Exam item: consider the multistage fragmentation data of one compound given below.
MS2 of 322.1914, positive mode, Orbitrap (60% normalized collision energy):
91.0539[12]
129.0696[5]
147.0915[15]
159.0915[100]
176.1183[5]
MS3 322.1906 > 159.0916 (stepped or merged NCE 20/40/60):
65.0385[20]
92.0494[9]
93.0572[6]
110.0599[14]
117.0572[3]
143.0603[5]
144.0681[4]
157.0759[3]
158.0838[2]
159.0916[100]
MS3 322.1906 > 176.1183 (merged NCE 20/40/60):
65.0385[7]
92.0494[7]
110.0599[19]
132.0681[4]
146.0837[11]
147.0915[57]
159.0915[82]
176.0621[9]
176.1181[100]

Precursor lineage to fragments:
C20H24N3O+ -(C10H13NO)-> C10H11N2+
C20H24N3O+ -(C10H10O)-> C10H14N3+
ADDUCT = [M+H]+
FORMULA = C20H23N3O
SMILES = Cc1cccn2cc(CCNC(=O)CCCc3ccccc3)nc12
